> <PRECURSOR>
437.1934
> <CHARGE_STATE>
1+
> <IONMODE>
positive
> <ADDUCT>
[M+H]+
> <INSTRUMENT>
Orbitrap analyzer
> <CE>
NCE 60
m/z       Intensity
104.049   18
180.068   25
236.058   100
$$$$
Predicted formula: C22H24N6O4
Fragment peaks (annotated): 236.058 C12H6N5O+
Compute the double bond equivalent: 14
Q: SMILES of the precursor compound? c1cccc(-c2c(C(=O)N3CCN(C(=O)OCC)CC3)nnn2-c2ccccc2OC)n1
